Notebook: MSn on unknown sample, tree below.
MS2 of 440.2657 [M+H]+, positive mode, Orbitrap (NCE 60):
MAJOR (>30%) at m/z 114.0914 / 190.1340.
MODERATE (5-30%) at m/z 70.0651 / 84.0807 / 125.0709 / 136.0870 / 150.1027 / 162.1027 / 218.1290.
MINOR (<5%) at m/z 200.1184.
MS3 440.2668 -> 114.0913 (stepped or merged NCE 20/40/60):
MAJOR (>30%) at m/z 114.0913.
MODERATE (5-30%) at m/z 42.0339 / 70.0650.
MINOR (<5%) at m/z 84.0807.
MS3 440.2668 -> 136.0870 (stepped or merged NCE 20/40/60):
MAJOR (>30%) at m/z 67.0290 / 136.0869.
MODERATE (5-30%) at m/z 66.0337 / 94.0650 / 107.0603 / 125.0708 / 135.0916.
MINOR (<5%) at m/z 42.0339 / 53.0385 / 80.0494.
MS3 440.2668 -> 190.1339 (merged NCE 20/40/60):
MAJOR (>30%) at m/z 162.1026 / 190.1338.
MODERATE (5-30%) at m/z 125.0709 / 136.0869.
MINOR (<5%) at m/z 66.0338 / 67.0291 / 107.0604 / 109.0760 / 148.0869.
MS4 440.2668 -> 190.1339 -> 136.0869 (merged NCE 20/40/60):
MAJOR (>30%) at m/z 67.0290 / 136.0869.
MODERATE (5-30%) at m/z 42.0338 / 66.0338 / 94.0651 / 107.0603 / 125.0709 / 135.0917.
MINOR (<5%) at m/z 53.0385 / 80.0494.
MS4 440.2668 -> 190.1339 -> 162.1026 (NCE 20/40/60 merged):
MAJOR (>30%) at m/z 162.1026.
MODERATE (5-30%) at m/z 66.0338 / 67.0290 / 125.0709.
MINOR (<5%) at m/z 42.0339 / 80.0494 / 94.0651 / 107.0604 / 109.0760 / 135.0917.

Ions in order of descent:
C24H34N5O3+ -(C18H22N4O2)-> C6H12NO+
C24H34N5O3+ -(C17H24N2O3)-> C7H10N3+
C24H34N5O3+ -(C13H18N2O3)-> C11H16N3+ -(C4H6)-> C7H10N3+
C24H34N5O3+ -(C13H18N2O3)-> C11H16N3+ -(C2H4)-> C9H12N3+
Formula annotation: C24H33N5O3
Suggested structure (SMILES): Cc1cc(C)nc(N2CCCC(C(=O)Nc3ccccc3OCCN3CCOCC3)C2)n1
What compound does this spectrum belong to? EiM08-38574
